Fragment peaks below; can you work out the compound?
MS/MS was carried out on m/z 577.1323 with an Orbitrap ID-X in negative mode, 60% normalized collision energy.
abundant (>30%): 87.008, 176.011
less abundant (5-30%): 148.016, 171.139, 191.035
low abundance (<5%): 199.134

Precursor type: [M+Cl]-. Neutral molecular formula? C24H30O14. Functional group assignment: ester, alcohol, methoxy, glycoside, benzene ring. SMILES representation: COc1cc2ccc(=O)oc2cc1OC1OC(COC2OC(C)C(O)C(O)C2O)C(O)C(OC(C)=O)C1O.
